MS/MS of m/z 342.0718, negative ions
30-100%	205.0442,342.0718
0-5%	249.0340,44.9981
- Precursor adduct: [M-H]-
- What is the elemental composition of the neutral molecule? C17H14FN3O2S
- Product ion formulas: 205.0442 C10H9N2OS-
- Which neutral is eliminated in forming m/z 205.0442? C7H4FNO
- What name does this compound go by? N-(4-fluorophenyl)-3-methyl-4-oxo-4,6,7,8-tetrahydropyrrolo[1,2-a]thieno[2,3-d]pyrimidine-2-carboxamide
- Structure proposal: Cc1c(C(=O)Nc2ccc(F)cc2)sc2nc3n(c(=O)c12)CCC3
- MS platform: Orbitrap ID-X
- Collision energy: 20% (normalized)
